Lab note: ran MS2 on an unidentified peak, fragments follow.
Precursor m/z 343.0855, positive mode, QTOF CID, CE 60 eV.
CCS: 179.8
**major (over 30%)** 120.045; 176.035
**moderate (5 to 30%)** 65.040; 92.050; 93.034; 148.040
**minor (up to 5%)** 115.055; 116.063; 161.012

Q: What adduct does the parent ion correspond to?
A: [M+H]+
Q: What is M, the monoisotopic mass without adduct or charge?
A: 342.0771
Q: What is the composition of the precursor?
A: C18H16ClN2O3+
Q: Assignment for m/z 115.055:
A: C9H7+
Q: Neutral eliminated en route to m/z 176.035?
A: C9H10ClN
Q: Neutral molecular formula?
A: C18H15ClN2O3
Q: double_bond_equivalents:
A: 12
Q: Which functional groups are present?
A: amide; benzene ring; aryl chloride
Q: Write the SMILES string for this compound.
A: Cn1c(=O)oc2c(C(=O)N3CCc4c(Cl)cccc4C3)cccc21
